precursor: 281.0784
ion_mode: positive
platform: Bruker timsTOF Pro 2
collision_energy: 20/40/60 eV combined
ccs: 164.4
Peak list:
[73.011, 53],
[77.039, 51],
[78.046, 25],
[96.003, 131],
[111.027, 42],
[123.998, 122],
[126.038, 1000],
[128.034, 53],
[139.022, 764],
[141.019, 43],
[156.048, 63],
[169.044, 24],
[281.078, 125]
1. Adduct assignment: [M+H]+
2. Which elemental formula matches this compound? C13H16N2OS2
3. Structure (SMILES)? CCc1ccc(C(=O)NCCc2nc(C)cs2)s1
